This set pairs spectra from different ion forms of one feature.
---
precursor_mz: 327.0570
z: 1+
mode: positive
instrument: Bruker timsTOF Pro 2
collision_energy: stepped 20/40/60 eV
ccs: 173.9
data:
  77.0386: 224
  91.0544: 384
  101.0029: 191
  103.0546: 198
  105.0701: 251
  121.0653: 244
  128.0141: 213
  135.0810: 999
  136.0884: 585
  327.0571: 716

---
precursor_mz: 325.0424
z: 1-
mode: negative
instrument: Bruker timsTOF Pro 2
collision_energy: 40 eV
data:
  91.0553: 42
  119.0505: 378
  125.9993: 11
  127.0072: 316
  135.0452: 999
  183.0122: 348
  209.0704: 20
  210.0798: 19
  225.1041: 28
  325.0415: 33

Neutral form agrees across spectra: 326.0497 from 327.0570 as [M+H]+; 326.0497 from 325.0424 as [M-H]-.
1. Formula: C14H15ClN2O3S
2. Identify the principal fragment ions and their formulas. from the [M-H]- precursor, 183.0122 C8H7O3S-; 127.0072 C5H4ClN2-; 119.0505 C8H7O-; 91.0553 C7H7-
3. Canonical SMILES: Cc1cc(C)c(S(=O)(=O)Nc2ccc(Cl)cn2)cc1OC
4. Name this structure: N-(5-chloropyridin-2-yl)-5-methoxy-2,4-dimethylbenzene-1-sulfonamide
